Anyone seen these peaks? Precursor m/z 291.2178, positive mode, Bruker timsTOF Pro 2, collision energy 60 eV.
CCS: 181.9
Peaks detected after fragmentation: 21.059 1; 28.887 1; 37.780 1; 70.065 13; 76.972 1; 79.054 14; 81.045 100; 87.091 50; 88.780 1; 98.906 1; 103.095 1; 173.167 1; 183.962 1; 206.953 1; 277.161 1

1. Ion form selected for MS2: [M+H]+
2. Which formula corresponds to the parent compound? C16H26N4O
3. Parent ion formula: C16H27N4O+
4. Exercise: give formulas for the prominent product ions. 87.091 C4H11N2+; 81.045 C4H5N2+; 79.054 C6H7+; 70.065 C4H8N+
5. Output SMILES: C1CN(C(=O)CCC2CCCC2)CCN1Cc1c[nH]cn1
